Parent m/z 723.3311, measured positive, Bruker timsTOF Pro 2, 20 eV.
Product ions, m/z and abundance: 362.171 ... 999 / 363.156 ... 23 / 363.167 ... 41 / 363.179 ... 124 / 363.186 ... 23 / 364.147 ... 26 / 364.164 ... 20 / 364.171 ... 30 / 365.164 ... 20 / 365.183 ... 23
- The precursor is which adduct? [2M+H]+
- Formula: C16H25F2N3O2S
- Give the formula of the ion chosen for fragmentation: C32H51F4N6O4S2+
- What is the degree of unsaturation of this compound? 5
